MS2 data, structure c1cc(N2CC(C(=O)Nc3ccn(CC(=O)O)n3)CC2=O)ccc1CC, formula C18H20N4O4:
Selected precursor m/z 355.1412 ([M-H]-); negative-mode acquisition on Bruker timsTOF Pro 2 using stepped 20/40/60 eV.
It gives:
dominant (30-100%): 98.0252 [C4H4NO2-], 231.1144 [C13H15N2O2-]
intermediate (5-30%): 355.1428 [C18H19N4O4-], 178.0622 [C8H8N3O2-], 311.1530 [C17H19N4O2-]
minor (0-5%): 70.0301 [C3H4NO-], 150.0672 [C7H8N3O-], 214.0879 [C13H12NO2-]
